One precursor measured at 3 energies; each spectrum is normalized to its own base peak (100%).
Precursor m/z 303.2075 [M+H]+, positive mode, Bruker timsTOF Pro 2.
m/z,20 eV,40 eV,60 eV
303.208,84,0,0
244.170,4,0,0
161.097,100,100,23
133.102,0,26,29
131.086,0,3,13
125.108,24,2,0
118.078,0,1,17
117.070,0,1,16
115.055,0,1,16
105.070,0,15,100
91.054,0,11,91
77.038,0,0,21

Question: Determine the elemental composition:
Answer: C18H26N2O2
Question: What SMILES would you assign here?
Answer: CNC(=O)C1(C)CCN(C(=O)c2cccc(C(C)(C)C)c2)C1
Question: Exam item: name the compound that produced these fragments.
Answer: 1-(3-tert-butylbenzoyl)-N,3-dimethylpyrrolidine-3-carboxamide
